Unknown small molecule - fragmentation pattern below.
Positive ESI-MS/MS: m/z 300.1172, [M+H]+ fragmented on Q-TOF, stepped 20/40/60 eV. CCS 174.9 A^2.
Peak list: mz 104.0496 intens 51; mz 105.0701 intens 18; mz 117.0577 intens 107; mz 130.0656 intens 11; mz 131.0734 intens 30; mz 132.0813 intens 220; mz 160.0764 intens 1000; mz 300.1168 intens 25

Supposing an [M+H]+ ion, M works out to 300.1172 - 1.0073 = 299.1099 Da.
Elemental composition C16H17N3OS (+2.3 ppm, RDBE 10), picked from 33 formulas within 10 ppm.
Main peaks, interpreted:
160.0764 C10H10NO+, loss of C6H8N2S
132.0813 C9H10N+, loss of C7H8N2OS
131.0734 C9H9N+, loss of C7H9N2OS
117.0577 C8H7N+, loss of C8H11N2OS
104.0496 C7H6N+, loss of C9H12N2OS
Fragment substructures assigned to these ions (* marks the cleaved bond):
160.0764 *C(=O)c1ccc2c(c1)CCCN2
132.0813 *c1ccc2c(c1)CCCN2
131.0734 *c1ccc2c(c1)CCCN2
All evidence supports C16H17N3OS with the connectivity O=C(Nc1nc(C2CC2)cs1)c1ccc2c(c1)CCCN2.
